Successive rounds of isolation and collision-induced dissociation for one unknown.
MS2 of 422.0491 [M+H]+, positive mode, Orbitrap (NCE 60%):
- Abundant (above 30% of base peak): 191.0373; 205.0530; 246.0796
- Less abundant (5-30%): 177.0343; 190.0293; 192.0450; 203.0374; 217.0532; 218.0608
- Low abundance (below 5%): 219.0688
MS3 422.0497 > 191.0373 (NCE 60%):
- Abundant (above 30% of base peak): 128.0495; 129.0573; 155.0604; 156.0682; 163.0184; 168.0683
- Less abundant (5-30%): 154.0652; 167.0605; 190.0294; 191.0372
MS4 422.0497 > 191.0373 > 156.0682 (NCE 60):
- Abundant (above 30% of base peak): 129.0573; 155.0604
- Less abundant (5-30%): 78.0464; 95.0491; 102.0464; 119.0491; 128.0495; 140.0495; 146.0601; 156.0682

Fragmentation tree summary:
C19H18Cl2N3O2S+ -(C9H10ClNO2S)-> C10H8ClN2+ -(Cl)-> C10H8N2+
1. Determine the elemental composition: C19H17Cl2N3O2S
2. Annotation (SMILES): Clc1ccc(S(=O)(=O)N2CCN(c3ccnc4cc(Cl)ccc34)CC2)cc1
